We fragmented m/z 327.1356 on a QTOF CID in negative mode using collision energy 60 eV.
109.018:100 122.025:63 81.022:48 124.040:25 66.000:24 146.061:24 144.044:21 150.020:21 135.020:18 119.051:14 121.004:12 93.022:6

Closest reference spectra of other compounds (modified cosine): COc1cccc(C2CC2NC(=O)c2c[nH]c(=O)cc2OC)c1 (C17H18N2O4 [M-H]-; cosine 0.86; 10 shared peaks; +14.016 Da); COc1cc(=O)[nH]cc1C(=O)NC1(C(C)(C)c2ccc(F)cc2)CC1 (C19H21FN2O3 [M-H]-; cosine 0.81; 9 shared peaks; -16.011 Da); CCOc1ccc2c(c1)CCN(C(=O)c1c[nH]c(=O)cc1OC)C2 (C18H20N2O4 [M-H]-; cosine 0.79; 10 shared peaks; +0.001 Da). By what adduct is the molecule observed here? [M-H]-. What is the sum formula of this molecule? C18H20N2O4. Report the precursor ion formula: C18H19N2O4-. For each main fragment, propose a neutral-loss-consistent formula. 146.061 C9H8NO-, 124.040 C6H6NO2-, 122.025 C6H4NO2-, 109.018 C5H3NO2-, 81.022 C4H3NO-. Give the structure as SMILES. CCOc1ccc(C2CC2NC(=O)c2c[nH]c(=O)cc2OC)cc1.
